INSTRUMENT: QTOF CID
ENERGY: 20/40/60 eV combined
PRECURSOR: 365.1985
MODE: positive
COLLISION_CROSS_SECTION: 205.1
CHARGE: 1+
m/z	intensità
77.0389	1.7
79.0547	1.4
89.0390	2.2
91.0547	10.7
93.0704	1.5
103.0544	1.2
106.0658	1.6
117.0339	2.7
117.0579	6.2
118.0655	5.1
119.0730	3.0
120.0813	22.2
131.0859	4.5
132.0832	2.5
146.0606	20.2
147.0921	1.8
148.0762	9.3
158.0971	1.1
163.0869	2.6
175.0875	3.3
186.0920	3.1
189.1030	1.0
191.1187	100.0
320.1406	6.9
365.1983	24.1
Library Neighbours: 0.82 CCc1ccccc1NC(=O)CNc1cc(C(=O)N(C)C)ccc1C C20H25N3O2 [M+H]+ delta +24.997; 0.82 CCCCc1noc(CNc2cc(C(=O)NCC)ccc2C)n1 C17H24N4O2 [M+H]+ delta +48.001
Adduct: [M+H]+
Neutral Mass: 364.1899
Candidate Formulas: C14H29F4N2O2P (+2.6 ppm), C21H24N4O2 (+3.6 ppm), C13H25F5N4O2 (+4.0 ppm), C16H30FN2O4P (-4.1 ppm), C18H28ClF3N2 (+5.3 ppm); 45 CHNOPSFCl formulas within 10 ppm
Formula: C21H24N4O2
Fragments: 320.1406 C19H18N3O2+, 191.1187 C11H15N2O+, 148.0762 C9H10NO+, 146.0606 C9H8NO+, 120.0813 C8H10N+, 118.0655 C8H8N+, 117.0579 C8H7N+, 91.0547 C7H7+
Groups: amide, aniline nitrogen, benzene ring
Smiles: CCNC(=O)c1ccc(NCc2nc(-c3ccc(CC)cc3)no2)c(C)c1
